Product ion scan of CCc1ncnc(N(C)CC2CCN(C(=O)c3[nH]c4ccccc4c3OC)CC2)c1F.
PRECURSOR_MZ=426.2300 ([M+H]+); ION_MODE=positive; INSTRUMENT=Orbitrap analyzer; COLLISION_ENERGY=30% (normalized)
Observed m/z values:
intense: m/z 174.0551 [C10H8NO2+]
moderate: m/z 98.0964 [C6H12N+] 253.1825 [C13H22FN4+] 279.1619 [C14H20FN4O+]
faint: m/z 156.0932 [C7H11FN3+] 168.0935 [C8H11FN3+]
